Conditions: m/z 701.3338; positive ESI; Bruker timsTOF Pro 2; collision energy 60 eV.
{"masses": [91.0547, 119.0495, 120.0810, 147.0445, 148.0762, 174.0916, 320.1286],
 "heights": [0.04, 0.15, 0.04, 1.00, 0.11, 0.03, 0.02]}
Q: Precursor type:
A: [2M+H]+
Q: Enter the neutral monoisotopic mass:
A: 350.1630
Q: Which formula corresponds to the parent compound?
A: C21H22N2O3
Q: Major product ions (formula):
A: 148.0762 C9H10NO+, 147.0445 C9H7O2+, 120.0810 C8H10N+, 119.0495 C8H7O+, 91.0547 C7H7+
Q: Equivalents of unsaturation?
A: 12
Q: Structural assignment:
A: CNC(=O)c1ccc(CN(C(=O)c2ccc3c(c2)COC3)C2CC2)cc1
